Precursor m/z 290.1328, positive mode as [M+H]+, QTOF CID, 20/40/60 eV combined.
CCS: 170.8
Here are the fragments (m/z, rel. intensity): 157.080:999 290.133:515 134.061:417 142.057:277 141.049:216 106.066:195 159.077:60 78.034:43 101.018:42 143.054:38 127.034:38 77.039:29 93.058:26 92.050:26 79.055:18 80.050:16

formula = C15H19N3OS
groups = amide, pyridine, thiazole
smiles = CC(C)(C)c1csc(NC(=O)CCc2cccnc2)n1
